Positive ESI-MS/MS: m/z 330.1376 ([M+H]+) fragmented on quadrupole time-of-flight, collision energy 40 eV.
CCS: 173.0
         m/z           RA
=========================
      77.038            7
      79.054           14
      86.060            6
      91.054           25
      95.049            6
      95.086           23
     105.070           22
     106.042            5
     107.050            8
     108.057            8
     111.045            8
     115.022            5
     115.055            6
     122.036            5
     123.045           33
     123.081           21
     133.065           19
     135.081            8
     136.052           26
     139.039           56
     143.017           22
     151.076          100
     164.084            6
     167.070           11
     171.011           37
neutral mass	329.1297
precursor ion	C15H24NO5S+
formula	C15H23NO5S
name	4-(2,5-diethoxy-4-methylbenzenesulfonyl)morpholine
smiles	CCOc1cc(S(=O)(=O)N2CCOCC2)c(OCC)cc1C
